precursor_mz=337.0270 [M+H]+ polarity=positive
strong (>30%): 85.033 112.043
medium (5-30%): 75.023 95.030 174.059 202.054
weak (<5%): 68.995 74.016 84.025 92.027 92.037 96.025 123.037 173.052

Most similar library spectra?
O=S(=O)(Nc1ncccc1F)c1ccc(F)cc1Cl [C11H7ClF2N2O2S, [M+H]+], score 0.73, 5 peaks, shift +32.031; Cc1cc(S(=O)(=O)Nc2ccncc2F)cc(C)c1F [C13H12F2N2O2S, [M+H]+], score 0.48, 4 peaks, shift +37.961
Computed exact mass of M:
336.0192
Which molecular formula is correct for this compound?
C12H8F4N2O3S
Fragment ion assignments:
112.043 C5H5FN2+; 75.023 C6H3+
What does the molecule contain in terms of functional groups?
sulfonamide; benzene ring; pyridine; trifluoromethyl; aryl fluoride
What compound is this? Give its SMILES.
c1(NS(=O)(=O)c2cccc(OC(F)(F)F)c2)ncccc1F
Instrument:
Bruker timsTOF Pro 2
Collision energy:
60 eV
Collision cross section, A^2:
165.5
